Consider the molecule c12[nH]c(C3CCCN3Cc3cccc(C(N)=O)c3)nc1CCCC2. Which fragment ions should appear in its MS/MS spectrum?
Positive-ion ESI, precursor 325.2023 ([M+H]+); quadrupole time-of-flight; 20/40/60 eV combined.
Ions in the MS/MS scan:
ABUNDANT [>30%]: m/z 123.0919 [C7H11N2+] 134.0604 [C8H8NO+] 203.1184 [C12H15N2O+] 325.2031 [C19H25N4O+]
LESS ABUNDANT [5-30%]: m/z 94.0654 [C6H8N+] 106.0652 [C7H8N+] 163.1233 [C10H15N2+]
